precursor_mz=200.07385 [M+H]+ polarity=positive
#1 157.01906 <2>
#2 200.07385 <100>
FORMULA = C9H13NO2S
GROUPS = carboxylic acid, thiazole
SMILES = Cc1nc(CC(C)C)c(C(=O)O)s1
NAME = 2-methyl-4-(2-methylpropyl)-1,3-thiazole-5-carboxylic acid
INSTRUMENT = Orbitrap ID-X
COLLISION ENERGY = NCE 20%
